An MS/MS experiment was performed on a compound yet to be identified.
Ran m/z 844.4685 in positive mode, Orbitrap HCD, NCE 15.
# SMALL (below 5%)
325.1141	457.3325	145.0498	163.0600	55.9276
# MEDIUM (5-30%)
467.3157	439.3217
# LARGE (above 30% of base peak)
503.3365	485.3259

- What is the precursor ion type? [M+NH4]+
- what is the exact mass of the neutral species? 826.4351
- Which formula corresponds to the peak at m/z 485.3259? C30H45O5+
- Suggest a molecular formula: C42H66O16
- Rings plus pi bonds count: 10
- List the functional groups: carboxylic acid, ester, alcohol, glycoside
- Which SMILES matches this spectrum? C12CC=C3C4C(O)C(C)(C)CCC4(C(=O)OC4OC(COC5OC(CO)C(O)C(O)C5O)C(O)C(O)C4O)CCC3(C)C1(C)CCC1C2(C)CCC(O)C1(C)C(=O)O
